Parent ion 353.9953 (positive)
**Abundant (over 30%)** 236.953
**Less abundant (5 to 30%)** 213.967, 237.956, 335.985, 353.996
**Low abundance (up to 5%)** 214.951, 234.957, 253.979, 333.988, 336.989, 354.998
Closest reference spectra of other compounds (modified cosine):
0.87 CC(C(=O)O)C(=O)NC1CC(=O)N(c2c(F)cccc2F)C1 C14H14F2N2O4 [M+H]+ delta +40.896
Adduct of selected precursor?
[M+H]+
Chemical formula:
C12H11BrF3NO3
Which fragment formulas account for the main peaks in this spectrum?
335.985 C12H10BrF3NO2+, 236.953 C8H5BrF3+, 213.967 C8H6BrFN+
Record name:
2-({[4-bromo-2-(trifluoromethyl)phenyl]methyl}carbamoyl)-2-methylacetic acid
Proposed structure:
CC(C(=O)O)C(=O)NCc1ccc(Br)cc1C(F)(F)F
MS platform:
Bruker timsTOF Pro 2
Energy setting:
20 eV
CCS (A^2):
166.3
